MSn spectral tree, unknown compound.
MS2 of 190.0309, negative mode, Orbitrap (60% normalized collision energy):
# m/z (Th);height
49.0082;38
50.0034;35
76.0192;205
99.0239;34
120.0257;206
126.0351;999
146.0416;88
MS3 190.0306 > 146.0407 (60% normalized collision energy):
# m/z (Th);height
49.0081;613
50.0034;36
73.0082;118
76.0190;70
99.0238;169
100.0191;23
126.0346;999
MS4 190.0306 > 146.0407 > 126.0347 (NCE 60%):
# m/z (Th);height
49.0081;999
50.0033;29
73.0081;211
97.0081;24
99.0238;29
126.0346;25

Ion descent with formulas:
C10H5FNO2- -(CO2)-> C9H5FN- -(FH)-> C9H4N-
Which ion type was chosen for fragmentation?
[M-H]-
Formula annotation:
C10H6FNO2
Inferred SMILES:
O=C(O)c1cc(F)cc2ccncc12
